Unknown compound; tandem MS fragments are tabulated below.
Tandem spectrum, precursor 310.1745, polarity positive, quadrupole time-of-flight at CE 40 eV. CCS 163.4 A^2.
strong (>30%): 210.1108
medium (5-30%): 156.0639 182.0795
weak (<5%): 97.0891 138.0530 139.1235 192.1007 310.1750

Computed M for [M+H]+: 310.1745 - 1.0073 = 309.1672
The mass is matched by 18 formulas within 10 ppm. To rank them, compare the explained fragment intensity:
C13H22F3N3O2 +2.6 ppm, 100%
C11H19N9O2 +3.4 ppm, 100%
C15H23N3O4 -5.3 ppm, 100%
C9H24N7O3P -1.9 ppm, 99%
C10H24ClN7O2 -2.5 ppm, 99%
Fragment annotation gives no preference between C13H22F3N3O2 and C11H19N9O2; C13H22F3N3O2 is the formula (+2.6 ppm, RDBE 3).
Sub-formulas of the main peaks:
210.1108 C9H15F3NO+, loss of C4H8N2O
182.0795 C7H11F3NO+, loss of C6H12N2O
156.0639 C5H9F3NO+, loss of C8H14N2O
With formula C13H22F3N3O2, the structure that explains the spectrum is CC(O)(CN1CCCC(N2CCNCC2=O)C1)C(F)(F)F.
